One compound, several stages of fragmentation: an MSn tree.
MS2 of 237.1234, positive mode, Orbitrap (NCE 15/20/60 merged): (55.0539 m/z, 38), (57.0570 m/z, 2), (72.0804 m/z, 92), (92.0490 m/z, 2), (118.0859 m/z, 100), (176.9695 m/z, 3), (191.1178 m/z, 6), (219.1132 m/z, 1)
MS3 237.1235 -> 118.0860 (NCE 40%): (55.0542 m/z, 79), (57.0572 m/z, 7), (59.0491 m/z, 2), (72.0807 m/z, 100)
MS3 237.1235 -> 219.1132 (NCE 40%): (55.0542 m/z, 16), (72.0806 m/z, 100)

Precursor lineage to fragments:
C12H17N2O3+ -(C7H5NO)-> C5H12NO2+
C12H17N2O3+ -(H2O)-> C12H15N2O2+
Adduct: [M+H]+
Formula: C12H16N2O3
Smiles: O=C(Nc1ccccc1)NC(C(=O)O)C(C)C
